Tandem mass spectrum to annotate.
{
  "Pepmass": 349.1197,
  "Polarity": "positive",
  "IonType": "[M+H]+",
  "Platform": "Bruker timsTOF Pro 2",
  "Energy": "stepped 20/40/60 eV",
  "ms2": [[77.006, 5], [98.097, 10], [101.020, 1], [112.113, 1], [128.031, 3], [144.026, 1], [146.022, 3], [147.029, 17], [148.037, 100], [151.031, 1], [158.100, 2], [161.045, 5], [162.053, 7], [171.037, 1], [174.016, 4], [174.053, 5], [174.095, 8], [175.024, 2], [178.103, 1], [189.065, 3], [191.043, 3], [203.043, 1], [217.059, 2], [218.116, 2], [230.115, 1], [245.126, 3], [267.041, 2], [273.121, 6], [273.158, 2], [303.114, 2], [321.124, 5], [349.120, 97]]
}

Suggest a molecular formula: C15H19F3N2O2S
Functional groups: amide, pyridine, trifluoromethyl
Structure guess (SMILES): CCC1(CC)CN(C(=O)c2ccncc2C(F)(F)F)CCS1=O
Give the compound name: 2,2-diethyl-4-[3-(trifluoromethyl)pyridine-4-carbonyl]-1lambda4-thiomorpholin-1-one
